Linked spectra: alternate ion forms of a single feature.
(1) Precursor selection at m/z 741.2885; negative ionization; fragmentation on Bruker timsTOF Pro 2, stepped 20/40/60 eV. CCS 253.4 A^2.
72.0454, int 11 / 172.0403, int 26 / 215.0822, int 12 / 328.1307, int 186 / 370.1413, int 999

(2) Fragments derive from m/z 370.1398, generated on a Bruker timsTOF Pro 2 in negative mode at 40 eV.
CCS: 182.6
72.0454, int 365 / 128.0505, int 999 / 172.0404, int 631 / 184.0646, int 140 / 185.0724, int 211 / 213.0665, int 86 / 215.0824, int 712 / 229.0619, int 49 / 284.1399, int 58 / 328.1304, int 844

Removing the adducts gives 371.1479 from 741.2885 as [2M-H]-; 371.1471 from 370.1398 as [M-H]-.
{"formula": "C19H21N3O5", "fragments": "from the [M-H]- precursor, 328.1304 C17H18N3O4-, 215.0824 C12H11N2O2-, 185.0724 C11H9N2O-, 128.0505 C9H6N-, 72.0454 C3H6NO-", "smiles": "CC(=O)N(CC(=O)O)CC1CN(C(=O)c2ccc3ncccc3c2)CCO1"}
